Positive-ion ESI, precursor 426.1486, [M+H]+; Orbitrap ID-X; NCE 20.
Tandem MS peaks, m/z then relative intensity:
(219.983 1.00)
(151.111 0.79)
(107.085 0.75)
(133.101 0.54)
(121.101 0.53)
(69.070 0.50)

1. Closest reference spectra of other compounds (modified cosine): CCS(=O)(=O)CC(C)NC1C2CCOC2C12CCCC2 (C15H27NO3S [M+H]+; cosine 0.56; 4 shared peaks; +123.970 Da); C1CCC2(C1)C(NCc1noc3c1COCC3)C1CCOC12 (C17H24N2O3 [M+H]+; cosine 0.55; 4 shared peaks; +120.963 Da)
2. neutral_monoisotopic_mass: 425.1428
3. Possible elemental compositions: C30H19NO2 (-0.6 ppm), C21H28ClNO4S (-3.4 ppm), C13H30Cl2FN5O3S (-4.0 ppm), C12H21F6N7OS (-4.5 ppm); 95 CHNOPSFCl formulas within 5 ppm
4. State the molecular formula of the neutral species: C21H28ClNO4S
5. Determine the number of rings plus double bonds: 8
6. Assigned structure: O=S(=O)(c1cc(Cl)ccc1OCC1CCC1)N1CC2(CCOCC2)C1C1CC1
